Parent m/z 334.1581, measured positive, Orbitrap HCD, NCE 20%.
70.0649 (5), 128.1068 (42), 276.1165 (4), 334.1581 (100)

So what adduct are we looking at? [M+H]+. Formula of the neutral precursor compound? C17H23N3O2S. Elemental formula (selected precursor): C17H24N3O2S+. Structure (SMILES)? CC1CN(CC(=O)Nc2sc3c(c2C#N)CCCC3)CC(C)O1.
